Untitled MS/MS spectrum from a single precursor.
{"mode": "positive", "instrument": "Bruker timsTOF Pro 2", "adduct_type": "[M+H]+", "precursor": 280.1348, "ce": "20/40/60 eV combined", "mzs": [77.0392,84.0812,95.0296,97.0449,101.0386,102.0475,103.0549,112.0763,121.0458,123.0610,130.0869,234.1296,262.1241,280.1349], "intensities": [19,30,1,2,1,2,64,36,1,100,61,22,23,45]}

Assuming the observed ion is [M+H]+, M is 280.1348 - 1.0073 = 279.1275 Da.
Got 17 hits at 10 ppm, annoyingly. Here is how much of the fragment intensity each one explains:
C15H18FNO3 +1.6 ppm, 100%
C9H19FN5O2P +5.3 ppm, 82%
C18H17NO2 +5.7 ppm, 71%
C8H15F2N7O2 +7.1 ppm, 82%
C13H15F2N5 -7.3 ppm, 67%
In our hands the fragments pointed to C15H18FNO3: +1.6 ppm, RDBE 7.
Working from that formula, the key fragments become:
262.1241 C15H17FNO2+, loss of water (H2O)
130.0869 C6H12NO2+, loss of C9H7FO
123.0610 C8H8F+, loss of C7H11NO3
112.0763 C6H10NO+, loss of C9H9FO2
84.0812 C5H10N+, loss of C10H9FO3; tetrahydropyridinium (piperidine type)
Fragments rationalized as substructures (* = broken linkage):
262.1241 *C(=O)C1CCCN(C(=O)C(C)c2cccc(F)c2)C1
130.0869 *N1CCCC(C(=O)O)C1
123.0610 *C(C)c1cccc(F)c1
84.0812 *C1CCCN(*)C1
It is 1-[2-(3-fluorophenyl)propanoyl]piperidine-3-carboxylic acid, C15H18FNO3; SMILES string CC(C(=O)N1CCCC(C(=O)O)C1)c1cccc(F)c1.
